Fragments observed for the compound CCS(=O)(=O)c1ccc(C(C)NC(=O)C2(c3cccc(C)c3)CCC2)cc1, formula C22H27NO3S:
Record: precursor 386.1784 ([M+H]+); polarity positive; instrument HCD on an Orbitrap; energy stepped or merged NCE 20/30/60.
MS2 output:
5-30%: 173.096	91.054	144.081	117.070	93.070	103.054. above 30% of base peak: 131.085	121.065	190.123	145.101	386.179	197.063.
